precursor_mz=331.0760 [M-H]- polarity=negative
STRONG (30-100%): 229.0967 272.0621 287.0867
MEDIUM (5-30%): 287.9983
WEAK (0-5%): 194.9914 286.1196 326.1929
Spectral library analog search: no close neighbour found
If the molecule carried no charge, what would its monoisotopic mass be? 332.0831
Proposed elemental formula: C16H16N2O4S
Parent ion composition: C16H15N2O4S-
What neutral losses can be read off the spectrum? CO2 (carbon dioxide) to 287.0867
Enter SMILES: c1cc(CNC(=O)C2CCOC2)cc(-c2nc(C(=O)O)cs2)c1
Which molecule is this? 2-(3-{[(oxolan-3-yl)formamido]methyl}phenyl)-1,3-thiazole-4-carboxylic acid
Instrument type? Bruker timsTOF Pro 2
CE: stepped 20/40/60 eV
Collision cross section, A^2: 198.2
